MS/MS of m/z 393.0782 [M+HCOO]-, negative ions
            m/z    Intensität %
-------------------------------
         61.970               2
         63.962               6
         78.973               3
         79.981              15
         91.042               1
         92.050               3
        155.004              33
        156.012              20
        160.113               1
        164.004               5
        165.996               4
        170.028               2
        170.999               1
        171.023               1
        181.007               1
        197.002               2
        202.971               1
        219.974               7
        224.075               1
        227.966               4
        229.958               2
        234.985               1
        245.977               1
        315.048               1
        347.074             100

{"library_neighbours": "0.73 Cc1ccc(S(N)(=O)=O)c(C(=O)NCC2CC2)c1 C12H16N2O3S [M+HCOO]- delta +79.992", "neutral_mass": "348.0814", "candidate_formulas": "C12H22ClFO6S (-2.8 ppm), C13H20N2O5S2 (-3.9 ppm), C8H19Cl2FN8S (-4.2 ppm), C16H22ClFOS2 (+4.4 ppm); 56 CHNOPSFCl formulas within 5 ppm", "formula": "C13H20N2O5S2", "fragments": "347.074 C13H19N2O5S2-; 156.012 C6H6NO2S-; 155.004 C6H5NO2S-", "neutral_losses": "CH2O2 (formic acid from the adduct) to 347.074", "smiles": "COC1CC(NS(=O)(=O)c2cccc(S(N)(=O)=O)c2)C1(C)C", "instrument": "Orbitrap ID-X", "collision_energy": "merged NCE 15/20/60"}
